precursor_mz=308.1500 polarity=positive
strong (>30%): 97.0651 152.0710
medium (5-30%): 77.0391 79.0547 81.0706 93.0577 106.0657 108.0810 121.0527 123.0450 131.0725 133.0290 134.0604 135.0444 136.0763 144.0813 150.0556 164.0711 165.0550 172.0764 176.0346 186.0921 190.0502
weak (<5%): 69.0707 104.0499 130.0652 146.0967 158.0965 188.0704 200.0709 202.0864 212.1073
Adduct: [M+H]+
Neutral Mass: 307.1420
Candidate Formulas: C17H25NS2 (-0.4 ppm), C16H21NO5 (+2.4 ppm), C11H22ClF4N3 (-3.6 ppm), C14H18FN5O2 (-5.6 ppm); 23 CHNOPSFCl formulas within 10 ppm
Formula: C16H21NO5
Precursor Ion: C16H22NO5+
Groups: carboxylic acid; amide; methoxy; benzene ring
Smiles: COCc1cc(NC(=O)C2CCOC(C)C2)cc(C(=O)O)c1
Name: 3-(methoxymethyl)-5-(2-methyloxane-4-amido)benzoic acid
Instrument: Bruker timsTOF Pro 2
Collision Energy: 40 eV
Ccs: 248.7
